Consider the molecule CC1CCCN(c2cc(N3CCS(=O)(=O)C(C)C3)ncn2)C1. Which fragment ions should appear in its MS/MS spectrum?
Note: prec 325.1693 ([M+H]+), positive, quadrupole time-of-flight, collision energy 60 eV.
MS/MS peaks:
mzs: [122.0716, 123.0700, 135.0684, 135.0922, 136.0886, 148.0877, 149.0848, 163.1014, 175.0983, 177.1138, 179.1298, 189.1137, 191.1302, 203.1298, 204.1500, 205.1463, 217.1454, 219.1611, 231.1612, 259.1921]
intensities: [211, 258, 533, 518, 355, 216, 488, 337, 330, 237, 361, 330, 999, 245, 227, 589, 851, 240, 757, 223]
label: ["C6H8N3+", null, null, null, null, "C8H10N3+", null, null, "C9H11N4+", "C9H13N4+", "C9H15N4+", "C10H13N4+", "C10H15N4+", "C11H15N4+", "C12H18N3+", "C11H17N4+", "C12H17N4+", "C12H19N4+", "C13H19N4+", "C15H23N4+"]
